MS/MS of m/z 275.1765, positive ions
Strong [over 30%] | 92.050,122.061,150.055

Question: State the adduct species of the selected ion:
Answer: [M+H]+
Question: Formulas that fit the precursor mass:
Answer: C13H23FN2O3 (-0.2 ppm), C9H22N8S (+1.5 ppm), C16H22N2O2 (+4.0 ppm), C11H23ClN6 (+7.1 ppm), C11H20F2N6 (-9.2 ppm); 10 CHNOPSFCl formulas within 10 ppm
Question: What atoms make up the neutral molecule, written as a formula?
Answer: C16H22N2O2
Question: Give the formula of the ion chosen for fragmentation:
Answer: C16H23N2O2+
Question: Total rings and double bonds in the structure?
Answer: 7
Question: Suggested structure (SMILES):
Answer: COc1cc(C)cnc1C(=O)N1CC(C)(C)C1C1CC1
Question: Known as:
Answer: 2-(2-cyclopropyl-3,3-dimethylazetidine-1-carbonyl)-3-methoxy-5-methylpyridine
Question: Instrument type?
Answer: Bruker timsTOF Pro 2
Question: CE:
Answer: 40 eV
Question: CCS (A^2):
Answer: 164.2
